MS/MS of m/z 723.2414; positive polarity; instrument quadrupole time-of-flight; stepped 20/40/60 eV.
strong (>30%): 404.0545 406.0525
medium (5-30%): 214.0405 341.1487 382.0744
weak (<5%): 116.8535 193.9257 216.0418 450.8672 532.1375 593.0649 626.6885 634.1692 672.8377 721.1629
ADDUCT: [2M+Na]+
FORMULA: C20H18N2O4
PRECURSOR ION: C40H36N4NaO8+
SMILES: COC(=O)c1ccc(NC(=O)CCc2ncc(-c3ccccc3)o2)cc1
